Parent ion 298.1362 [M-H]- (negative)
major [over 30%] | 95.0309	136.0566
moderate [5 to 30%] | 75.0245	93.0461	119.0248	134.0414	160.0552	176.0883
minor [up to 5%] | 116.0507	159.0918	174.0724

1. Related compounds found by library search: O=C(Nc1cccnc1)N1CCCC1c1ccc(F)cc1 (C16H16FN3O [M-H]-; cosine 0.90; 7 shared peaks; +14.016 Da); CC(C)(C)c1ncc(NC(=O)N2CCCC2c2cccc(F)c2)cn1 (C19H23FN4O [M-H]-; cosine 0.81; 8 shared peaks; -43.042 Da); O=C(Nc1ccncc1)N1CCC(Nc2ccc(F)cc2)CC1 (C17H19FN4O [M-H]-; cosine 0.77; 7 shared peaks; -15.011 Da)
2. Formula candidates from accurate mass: C17H18FN3O (+0.3 ppm), C9H20ClF2N7 (-0.7 ppm), C7H22ClN9S (+9.1 ppm), C13H24ClF2NO2 (-9.6 ppm); 27 CHNOPSFCl formulas within 10 ppm
3. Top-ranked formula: C17H18FN3O
4. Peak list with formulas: 176.0883 C11H11FN-; 160.0552 C10H7FN-; 136.0566 C8H7FN-; 134.0414 C8H5FN-; 119.0248 C6H3N2O-; 95.0309 C6H4F-; 93.0461 C5H5N2-; 75.0245 C6H3-
5. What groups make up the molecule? urea, benzene ring, pyridine, pyrrolidine, aryl fluoride
6. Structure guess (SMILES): CC1CC(c2cccc(F)c2)N(C(=O)Nc2cccnc2)C1
7. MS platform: Bruker timsTOF Pro 2
8. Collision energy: 40 eV
9. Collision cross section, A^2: 174.9
